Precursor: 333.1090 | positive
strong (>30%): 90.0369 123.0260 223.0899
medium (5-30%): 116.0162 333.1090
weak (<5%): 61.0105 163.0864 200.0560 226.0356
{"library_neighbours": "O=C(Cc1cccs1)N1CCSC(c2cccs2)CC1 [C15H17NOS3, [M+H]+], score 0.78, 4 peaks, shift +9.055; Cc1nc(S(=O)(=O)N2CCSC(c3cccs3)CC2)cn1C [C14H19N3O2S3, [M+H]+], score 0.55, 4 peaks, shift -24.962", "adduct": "[M+H]+", "neutral_mass": "332.1017", "formula": "C17H20N2OS2", "smiles": "Cc1ccccc1NC(=O)N1CCSC(c2cccs2)CC1", "instrument": "Orbitrap ID-X", "collision_energy": "NCE 20"}
